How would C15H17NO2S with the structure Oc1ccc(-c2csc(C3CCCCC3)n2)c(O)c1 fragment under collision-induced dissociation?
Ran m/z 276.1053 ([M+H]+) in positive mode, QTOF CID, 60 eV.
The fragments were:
- above 30% of base peak: 77.038 [C6H5+]; 97.011; 121.011 [C7H5S+]; 123.044; 134.037
- 5-30%: 91.054; 95.049 [C6H7O+]; 105.034; 124.022 [C6H6NS+]; 137.006; 139.022; 149.006
Collision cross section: 163.9
